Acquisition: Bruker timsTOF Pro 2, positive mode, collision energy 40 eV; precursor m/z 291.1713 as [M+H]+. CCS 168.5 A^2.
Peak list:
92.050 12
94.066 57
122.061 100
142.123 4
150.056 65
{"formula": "C16H22N2O3", "smiles": "Cc1ccn(CC(=O)N2CCC3(CCCOC3)C2)c(=O)c1", "name": "4-methyl-1-(2-{7-oxa-2-azaspiro[4.5]decan-2-yl}-2-oxoethyl)-1,2-dihydropyridin-2-one"}
